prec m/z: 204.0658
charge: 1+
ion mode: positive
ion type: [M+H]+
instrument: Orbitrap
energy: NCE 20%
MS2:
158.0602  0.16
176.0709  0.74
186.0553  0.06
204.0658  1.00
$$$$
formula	C11H9NO3
fragments	186.0553 C11H8NO2+; 176.0709 C10H10NO2+; 158.0602 C10H8NO+
smiles	Cc1c(C(=O)O)[nH]c(=O)c2ccccc12
